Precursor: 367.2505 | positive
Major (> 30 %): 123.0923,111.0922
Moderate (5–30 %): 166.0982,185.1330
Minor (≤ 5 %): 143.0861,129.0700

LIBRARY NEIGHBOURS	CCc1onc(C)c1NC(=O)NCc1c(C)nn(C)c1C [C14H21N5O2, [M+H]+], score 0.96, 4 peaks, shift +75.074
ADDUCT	[M+H]+
CANDIDATE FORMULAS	C22H30N4O (+3.4 ppm), C20H40Cl2O (-6.5 ppm), C14H29F3N8 (-9.6 ppm); 27 CHNOPSFCl formulas within 10 ppm
FORMULA	C22H30N4O
FRAGMENTS	185.1330 C14H17+; 166.0982 C8H12N3O+; 123.0923 C7H11N2+; 111.0922 C6H11N2+
SMILES	Cc1nn(C)c(C)c1CNC(=O)NC1CC2CCC(C)(C)c3cccc1c32
NAME	1-(5,5-dimethyl-1,2,2a,3,4,5-hexahydroacenaphthylen-1-yl)-3-[(1,3,5-trimethyl-1H-pyrazol-4-yl)methyl]urea
INSTRUMENT	Bruker timsTOF Pro 2
COLLISION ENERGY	40 eV
CCS	198.3
